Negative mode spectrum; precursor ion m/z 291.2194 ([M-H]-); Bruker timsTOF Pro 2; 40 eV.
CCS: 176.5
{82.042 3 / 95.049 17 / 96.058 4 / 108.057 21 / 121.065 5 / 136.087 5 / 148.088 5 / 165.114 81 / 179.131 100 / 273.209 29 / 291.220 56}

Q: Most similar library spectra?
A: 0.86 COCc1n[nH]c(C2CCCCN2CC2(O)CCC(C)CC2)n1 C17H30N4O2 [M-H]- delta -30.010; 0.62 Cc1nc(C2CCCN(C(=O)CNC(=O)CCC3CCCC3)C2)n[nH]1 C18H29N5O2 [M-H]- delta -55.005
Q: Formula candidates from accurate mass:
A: C16H28N4O (+1.2 ppm), C13H29FN4O2 (-2.7 ppm), C15H33ClN2O (-5.0 ppm); 6 CHNOPSFCl formulas within 10 ppm
Q: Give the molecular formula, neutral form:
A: C16H28N4O
Q: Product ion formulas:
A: 273.209 C16H25N4-; 179.131 C9H15N4-; 165.114 C8H13N4-
Q: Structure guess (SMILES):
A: Cc1nc(C2CCCCN2CC2(O)CCC(C)CC2)n[nH]1
Q: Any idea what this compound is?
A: 4-methyl-1-{[2-(5-methyl-1H-1,2,4-triazol-3-yl)piperidin-1-yl]methyl}cyclohexan-1-ol
